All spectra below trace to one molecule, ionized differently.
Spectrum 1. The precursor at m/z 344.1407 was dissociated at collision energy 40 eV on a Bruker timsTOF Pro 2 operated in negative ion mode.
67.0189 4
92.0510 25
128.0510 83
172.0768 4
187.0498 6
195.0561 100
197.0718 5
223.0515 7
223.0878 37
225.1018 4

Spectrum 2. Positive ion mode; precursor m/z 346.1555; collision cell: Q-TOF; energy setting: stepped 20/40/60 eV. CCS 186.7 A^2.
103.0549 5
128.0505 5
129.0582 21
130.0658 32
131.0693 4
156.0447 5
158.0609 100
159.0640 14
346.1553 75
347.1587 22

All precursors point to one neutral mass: 345.1480 from 344.1407 as [M-H]-; 345.1482 from 346.1555 as [M+H]+.
1. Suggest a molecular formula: C21H19N3O2
2. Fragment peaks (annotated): from the [M-H]- precursor, 223.0878 C14H11N2O-, 223.0515 C13H7N2O2-, 195.0561 C12H7N2O-, 128.0510 C9H6N-, 92.0510 C6H6N-
3. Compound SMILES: n1cccc2c(C(=O)N3CCCC3C(=O)Nc3ccccc3)cccc12
